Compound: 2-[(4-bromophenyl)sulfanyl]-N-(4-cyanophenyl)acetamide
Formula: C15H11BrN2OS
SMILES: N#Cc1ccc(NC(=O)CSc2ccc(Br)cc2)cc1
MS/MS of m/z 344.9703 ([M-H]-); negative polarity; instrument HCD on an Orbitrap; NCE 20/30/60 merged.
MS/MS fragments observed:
+++ (> 30 %): m/z 78.9182 [Br-]; 117.0452 [C7H5N2-]; 186.9213 [C6H4BrS-]; 226.9163 [C8H4BrOS-]; 344.9696 [C15H10BrN2OS-]
++ (5–30 %): m/z 134.0063 [C7H4NS-]; 148.0220 [C8H6NS-]; 270.9867
